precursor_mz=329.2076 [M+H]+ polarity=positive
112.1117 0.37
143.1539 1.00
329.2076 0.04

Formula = C17H24N6O
Smiles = CC1CN(C)CCC1N(C)C(=O)Nc1cnn(-c2ccccc2)n1
Name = 1-(1,3-dimethylpiperidin-4-yl)-1-methyl-3-(2-phenyl-2H-1,2,3-triazol-4-yl)urea
Instrument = Orbitrap ID-X
Collision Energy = 20% (normalized)
